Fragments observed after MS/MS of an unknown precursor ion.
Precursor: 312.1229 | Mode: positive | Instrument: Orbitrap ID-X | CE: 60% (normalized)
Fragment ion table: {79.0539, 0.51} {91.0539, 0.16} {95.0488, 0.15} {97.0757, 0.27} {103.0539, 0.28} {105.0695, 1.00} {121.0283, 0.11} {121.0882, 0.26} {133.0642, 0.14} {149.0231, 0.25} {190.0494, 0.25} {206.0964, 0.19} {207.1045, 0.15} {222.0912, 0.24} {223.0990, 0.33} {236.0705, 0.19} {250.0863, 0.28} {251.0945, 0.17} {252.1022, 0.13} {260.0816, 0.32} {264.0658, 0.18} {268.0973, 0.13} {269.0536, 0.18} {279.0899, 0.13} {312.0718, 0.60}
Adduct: [M+H]+
Neutral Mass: 311.1158
Precursor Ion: C18H18NO4+
Fragments: 223.0990 C15H13NO+, 105.0695 C8H9+, 79.0539 C6H7+
Formula: C18H17NO4
Rdbe: 11
Groups: imide, methoxy, benzene ring
Smiles: COc1ccc2c(c1OC)C(=O)N(c1ccc(C)c(C)c1)C2=O
Name: 2-(3,4-dimethylphenyl)-4,5-dimethoxy-1H-isoindole-1,3(2H)-dione
